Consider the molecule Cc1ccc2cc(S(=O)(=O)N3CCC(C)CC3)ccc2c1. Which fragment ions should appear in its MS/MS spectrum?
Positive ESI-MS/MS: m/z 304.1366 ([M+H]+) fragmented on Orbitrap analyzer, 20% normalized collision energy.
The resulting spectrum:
98.0964 36
99.1042 3
159.0805 6
205.0321 58
304.1369 100
